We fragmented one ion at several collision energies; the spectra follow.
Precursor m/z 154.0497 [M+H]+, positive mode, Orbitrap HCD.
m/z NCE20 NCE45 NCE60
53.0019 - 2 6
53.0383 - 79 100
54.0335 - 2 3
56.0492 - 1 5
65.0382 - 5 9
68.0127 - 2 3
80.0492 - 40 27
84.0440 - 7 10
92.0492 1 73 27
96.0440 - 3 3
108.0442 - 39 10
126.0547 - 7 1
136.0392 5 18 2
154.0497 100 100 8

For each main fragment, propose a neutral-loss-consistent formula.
136.0392 C7H6NO2+, 108.0442 C6H6NO+, 92.0492 C6H6N+, 80.0492 C5H6N+
Identify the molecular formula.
C7H7NO3
Which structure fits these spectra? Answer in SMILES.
Cc1c[nH]cc(C(=O)O)c1=O
